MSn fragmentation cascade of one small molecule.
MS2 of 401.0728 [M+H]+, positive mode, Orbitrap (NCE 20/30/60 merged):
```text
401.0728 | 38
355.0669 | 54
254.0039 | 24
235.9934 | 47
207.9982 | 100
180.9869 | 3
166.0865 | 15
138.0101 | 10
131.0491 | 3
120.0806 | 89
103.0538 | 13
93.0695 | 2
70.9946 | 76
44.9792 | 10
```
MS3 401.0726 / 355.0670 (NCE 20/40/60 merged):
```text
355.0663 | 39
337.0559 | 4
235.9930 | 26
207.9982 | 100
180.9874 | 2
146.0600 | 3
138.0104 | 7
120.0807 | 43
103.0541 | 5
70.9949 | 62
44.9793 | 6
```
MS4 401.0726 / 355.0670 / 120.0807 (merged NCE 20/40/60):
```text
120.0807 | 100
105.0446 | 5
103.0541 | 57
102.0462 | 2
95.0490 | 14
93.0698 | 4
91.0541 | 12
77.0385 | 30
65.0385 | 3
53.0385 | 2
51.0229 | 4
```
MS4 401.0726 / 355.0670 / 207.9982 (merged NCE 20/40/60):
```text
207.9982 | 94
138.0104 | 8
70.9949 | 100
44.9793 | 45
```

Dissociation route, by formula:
C20H18ClN2O3S+, minus CH2O2 gives C19H16ClN2OS+, minus C11H6ClNOS gives C8H10N+
C20H18ClN2O3S+, minus CH2O2 gives C19H16ClN2OS+, minus C9H9NO gives C10H7ClNS+
Question: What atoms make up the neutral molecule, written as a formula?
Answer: C20H17ClN2O3S
Question: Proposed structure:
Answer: O=C(Cc1csc(-c2ccc(Cl)cc2)n1)NC(Cc1ccccc1)C(=O)O
